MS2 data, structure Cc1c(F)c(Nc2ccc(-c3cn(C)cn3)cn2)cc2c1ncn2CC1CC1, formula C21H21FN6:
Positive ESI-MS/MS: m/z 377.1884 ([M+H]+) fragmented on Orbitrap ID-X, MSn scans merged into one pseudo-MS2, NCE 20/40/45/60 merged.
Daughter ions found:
Big peaks, over 30% at m/z 173.082 302.128 303.135 377.188.
Mid-size peaks, 5 to 30% at m/z 55.054 105.044 119.060 146.071 307.110 315.136 323.142 357.182.
